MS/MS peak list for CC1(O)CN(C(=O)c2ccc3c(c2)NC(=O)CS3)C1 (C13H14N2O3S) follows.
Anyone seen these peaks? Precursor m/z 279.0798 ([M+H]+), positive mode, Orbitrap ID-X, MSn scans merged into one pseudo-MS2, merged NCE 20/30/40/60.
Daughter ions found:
44.9794 14.5 = CHS+; 51.0229 4.5 = C4H3+; 54.0338 3.4 = C3H4N+; 65.0385 2.1; 68.9793 7.5; 78.0337 6.8 = C5H4N+; 94.9949 16.9; 95.0490 2.5; 96.0443 2.6 = C5H6NO+; 109.0105 4.3 = C6H5S+; 122.0057 87.4 = C6H4NS+; 135.0439 6.1; 136.0214 2.6 = C7H6NS+; 164.0164 6.2 = C8H6NOS+; 182.0269 11.4; 192.0114 100.0 = C9H6NO2S+; 279.0802 36.2 = C13H15N2O3S+
